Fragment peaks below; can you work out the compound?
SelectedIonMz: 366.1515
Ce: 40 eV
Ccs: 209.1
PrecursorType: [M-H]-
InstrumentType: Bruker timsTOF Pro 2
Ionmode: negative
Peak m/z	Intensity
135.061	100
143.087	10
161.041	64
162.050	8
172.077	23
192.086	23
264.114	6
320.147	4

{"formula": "C22H22FNO3", "smiles": "O=C(C1CC1c1ccc(F)cc1)N1CCC(C(=O)O)(c2ccccc2)CC1", "name": "1-[2-(4-fluorophenyl)cyclopropanecarbonyl]-4-phenylpiperidine-4-carboxylic acid"}
